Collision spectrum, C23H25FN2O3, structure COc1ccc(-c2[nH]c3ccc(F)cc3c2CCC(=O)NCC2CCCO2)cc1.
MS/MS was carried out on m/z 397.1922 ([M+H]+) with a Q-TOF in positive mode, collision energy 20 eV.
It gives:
MZ;Abundance;label
85.0650;2;C5H9O+
102.0921;27;C5H12NO+
144.1027;12;C7H14NO2+
254.0981;100;C16H13FNO+
296.1086;3;C18H15FNO2+
397.1930;70;C23H26FN2O3+
